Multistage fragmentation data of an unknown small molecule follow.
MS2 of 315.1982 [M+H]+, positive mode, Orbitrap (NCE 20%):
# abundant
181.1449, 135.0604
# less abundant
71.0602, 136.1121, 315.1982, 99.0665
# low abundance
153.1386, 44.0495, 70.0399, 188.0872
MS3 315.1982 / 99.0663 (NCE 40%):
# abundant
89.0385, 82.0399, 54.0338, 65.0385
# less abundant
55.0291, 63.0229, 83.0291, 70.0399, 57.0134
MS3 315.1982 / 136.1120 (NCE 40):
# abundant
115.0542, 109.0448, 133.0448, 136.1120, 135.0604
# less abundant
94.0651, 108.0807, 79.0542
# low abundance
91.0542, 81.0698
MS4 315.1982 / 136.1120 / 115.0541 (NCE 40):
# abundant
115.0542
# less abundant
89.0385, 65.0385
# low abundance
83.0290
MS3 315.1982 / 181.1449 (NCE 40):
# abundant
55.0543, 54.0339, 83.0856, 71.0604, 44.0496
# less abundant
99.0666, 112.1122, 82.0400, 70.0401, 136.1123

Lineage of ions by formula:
C18H24FN4+, minus C15H17F gives C3H7N4+
C18H24FN4+, minus C9H7F gives C9H17N4+
Which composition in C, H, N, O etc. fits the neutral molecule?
C18H23FN4
Inferred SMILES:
Fc1cccc2c1CCC2n1cc(CNC2CCCCC2)nn1
